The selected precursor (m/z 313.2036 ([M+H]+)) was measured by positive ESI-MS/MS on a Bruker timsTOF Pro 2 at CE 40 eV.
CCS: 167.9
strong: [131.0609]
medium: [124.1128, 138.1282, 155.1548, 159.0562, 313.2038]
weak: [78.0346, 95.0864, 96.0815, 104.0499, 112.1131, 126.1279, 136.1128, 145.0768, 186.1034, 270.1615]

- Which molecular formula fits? C18H24N4O
- Can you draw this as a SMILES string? n12ccccc1c(CC(=O)N1CCCC(C3CCCN3)C1)cn2
